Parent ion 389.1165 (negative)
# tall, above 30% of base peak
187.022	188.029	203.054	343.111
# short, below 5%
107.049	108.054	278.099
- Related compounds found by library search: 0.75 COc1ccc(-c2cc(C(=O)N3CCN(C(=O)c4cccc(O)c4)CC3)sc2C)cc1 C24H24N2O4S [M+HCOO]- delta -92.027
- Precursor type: [M+HCOO]-
- Possible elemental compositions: C15H24ClF3OS (-1.6 ppm), C18H20N2O3S (-3.4 ppm), C15H21ClF4O2 (+4.9 ppm), C23H17FO2 (-8.6 ppm), C12H22ClFN2O6 (+9.5 ppm); 82 CHNOPSFCl formulas within 10 ppm
- Predicted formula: C18H20N2O3S
- What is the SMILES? CNC(=O)C1CN(C(=O)c2cc(-c3ccc(OC)cc3)c(C)s2)C1
- MS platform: Bruker timsTOF Pro 2
- Collision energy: 20/40/60 eV combined
- Collision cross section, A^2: 258.1
